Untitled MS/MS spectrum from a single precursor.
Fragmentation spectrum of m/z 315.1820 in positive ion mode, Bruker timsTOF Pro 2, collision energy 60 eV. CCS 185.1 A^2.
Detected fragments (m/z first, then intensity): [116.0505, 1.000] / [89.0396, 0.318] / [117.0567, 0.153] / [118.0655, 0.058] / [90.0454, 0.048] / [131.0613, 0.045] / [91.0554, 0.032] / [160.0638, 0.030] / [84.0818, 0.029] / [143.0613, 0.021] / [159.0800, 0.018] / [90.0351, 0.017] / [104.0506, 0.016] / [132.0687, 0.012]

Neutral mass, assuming [M+H]+: 315.1820 - 1.0073 = 314.1747 Da.
Mass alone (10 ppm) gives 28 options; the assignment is C17H22N4O2, error +1.4 ppm, RDBE 9.
Annotated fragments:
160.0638 C9H8N2O+, loss of C8H15N2O
131.0613 C8H7N2+, loss of C9H16N2O2
118.0655 C8H8N+, loss of C9H15N3O2
116.0505 C8H6N+, loss of C9H17N3O2
91.0554 C7H7+, loss of C10H16N4O2; benzyl/tropylium
89.0396 C7H5+, loss of C10H18N4O2
Structure: C(NC(C)=O)c1nc(-c2cccc(CN3CCCCC3)c2)no1 (C17H22N4O2).
